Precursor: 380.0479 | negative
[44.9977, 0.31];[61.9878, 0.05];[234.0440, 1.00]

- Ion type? [M+HCOO]-
- Neutral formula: C15H14ClN3O2S
- Identify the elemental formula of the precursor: C16H15ClN3O4S-
- What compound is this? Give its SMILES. O=C(CC1CSc2nccc(=O)n21)NCc1ccccc1Cl
- Instrument: Orbitrap ID-X
- Which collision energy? 15% (normalized)
